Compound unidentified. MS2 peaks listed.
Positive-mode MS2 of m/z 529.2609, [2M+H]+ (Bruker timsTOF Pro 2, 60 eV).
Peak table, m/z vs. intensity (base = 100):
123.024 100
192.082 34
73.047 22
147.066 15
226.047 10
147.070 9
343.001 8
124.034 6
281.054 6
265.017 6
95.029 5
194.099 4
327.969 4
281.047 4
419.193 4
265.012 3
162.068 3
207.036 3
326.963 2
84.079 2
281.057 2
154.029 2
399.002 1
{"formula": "C14H17FN2O2", "name": "1-(3-fluorobenzoyl)-N,N-dimethylpyrrolidine-2-carboxamide", "smiles": "CN(C)C(=O)C1CCCN1C(=O)c1cccc(F)c1"}
